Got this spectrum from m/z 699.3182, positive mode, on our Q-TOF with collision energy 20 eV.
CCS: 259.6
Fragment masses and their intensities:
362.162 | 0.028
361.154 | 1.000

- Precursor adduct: [2M+Na]+
- Mass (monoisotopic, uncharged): 338.1642
- What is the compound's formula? C17H23FN2O4
- Assign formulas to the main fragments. 361.154 C17H23FN2NaO4+
